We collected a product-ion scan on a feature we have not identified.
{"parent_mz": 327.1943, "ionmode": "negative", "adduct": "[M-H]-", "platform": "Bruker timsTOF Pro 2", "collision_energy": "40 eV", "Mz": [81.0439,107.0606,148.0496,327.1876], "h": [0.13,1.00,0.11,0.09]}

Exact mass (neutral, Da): 328.2012
Formula, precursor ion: C17H23N6O-
Q: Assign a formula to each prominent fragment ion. 148.0496 C7H6N3O-, 107.0606 C6H7N2-, 81.0439 C4H5N2-
What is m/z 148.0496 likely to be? C7H6N3O-
If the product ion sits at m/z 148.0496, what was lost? C10H17N3
Write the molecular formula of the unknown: C17H24N6O
What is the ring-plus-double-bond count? 9
Which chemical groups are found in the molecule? tertiary amine, urea, pyridine, piperazine, imidazole
Deduced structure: CCN1CCN(C(=O)Nc2ccncc2C)CC1c1nccn1C
Putative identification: 4-ethyl-3-(1-methyl-1H-imidazol-2-yl)-N-(3-methylpyridin-4-yl)piperazine-1-carboxamide
